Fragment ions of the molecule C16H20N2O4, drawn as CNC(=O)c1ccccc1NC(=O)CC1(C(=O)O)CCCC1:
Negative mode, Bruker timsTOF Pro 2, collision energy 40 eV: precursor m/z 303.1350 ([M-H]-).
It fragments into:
241.1341=5 C15H17N2O-; 199.1255=2 C13H15N2-; 159.0559=3 C9H7N2O-;
149.0721=54 C8H9N2O-; 109.0661=3 C7H9O-; 92.0513=100 C6H6N-
Ion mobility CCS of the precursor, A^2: 170.9
